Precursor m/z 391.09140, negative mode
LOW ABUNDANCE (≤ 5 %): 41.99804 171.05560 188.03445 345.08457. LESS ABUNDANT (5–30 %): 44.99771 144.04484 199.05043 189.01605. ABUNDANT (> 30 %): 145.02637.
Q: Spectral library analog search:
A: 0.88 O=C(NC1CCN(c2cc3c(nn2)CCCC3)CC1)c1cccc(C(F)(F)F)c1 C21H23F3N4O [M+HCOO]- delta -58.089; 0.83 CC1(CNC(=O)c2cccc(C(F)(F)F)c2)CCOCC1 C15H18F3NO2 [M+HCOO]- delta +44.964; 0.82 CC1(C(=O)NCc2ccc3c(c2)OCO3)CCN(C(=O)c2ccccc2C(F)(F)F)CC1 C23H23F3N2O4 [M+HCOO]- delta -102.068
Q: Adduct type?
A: [M+HCOO]-
Q: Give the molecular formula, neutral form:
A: C18H13F3N2O2
Q: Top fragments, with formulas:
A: 199.05043 C11H7N2O2-, 145.02637 C7H4F3-, 144.04484 C9H6NO-
Q: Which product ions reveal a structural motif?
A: 41.99804 = cyanate
Q: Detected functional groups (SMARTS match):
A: amide; benzene ring; pyridine; furan; trifluoromethyl
Q: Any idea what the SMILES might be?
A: O=C(NCc1ccc(-c2ccco2)nc1)c1cccc(C(F)(F)F)c1
Q: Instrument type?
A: Orbitrap ID-X
Q: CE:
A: NCE 60
